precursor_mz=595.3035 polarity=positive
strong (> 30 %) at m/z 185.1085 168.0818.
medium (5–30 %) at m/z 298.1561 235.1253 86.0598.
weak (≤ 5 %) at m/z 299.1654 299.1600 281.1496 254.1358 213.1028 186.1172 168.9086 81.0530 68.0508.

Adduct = [2M+H]+
Formula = C17H19N3O2
Precursor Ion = C34H39N6O4+
Smiles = O=C(NCc1cccc(-c2ccccn2)c1)C1CC(O)CN1
Instrument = Bruker timsTOF Pro 2
Collision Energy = 60 eV
Ccs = 231.8
